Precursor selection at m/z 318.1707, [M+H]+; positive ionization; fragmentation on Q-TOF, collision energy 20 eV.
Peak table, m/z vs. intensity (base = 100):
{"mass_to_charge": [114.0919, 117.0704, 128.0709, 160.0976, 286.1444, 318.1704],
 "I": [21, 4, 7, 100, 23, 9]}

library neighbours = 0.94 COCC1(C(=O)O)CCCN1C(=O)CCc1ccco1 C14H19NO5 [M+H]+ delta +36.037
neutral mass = 317.1627
formula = C18H23NO4
fragments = 286.1444 C17H20NO3+; 160.0976 C7H14NO3+; 128.0709 C6H10NO2+; 117.0704 C9H9+; 114.0919 C6H12NO+
smiles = COCC1(C(=O)O)CCCN1C(=O)CCC=Cc1ccccc1
